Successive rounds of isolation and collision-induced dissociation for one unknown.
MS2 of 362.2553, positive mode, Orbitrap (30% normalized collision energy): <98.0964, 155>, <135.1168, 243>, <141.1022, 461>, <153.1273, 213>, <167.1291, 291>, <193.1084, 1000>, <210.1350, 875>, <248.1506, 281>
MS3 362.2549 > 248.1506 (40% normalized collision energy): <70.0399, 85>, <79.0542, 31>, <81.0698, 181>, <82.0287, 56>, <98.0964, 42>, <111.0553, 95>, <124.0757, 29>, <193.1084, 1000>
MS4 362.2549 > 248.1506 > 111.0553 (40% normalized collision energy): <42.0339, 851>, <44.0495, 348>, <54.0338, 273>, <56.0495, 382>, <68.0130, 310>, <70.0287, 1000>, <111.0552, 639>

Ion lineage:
C19H32N5O2+ -(C7H14O)-> C12H18N5O+ -(C7H11N3)-> C5H7N2O+
ADDUCT	[M+H]+
FORMULA	C19H31N5O2
SMILES	O=C(NC1CCOC2(CCCCC2)C1)N1CCCC(Cn2ccnn2)C1
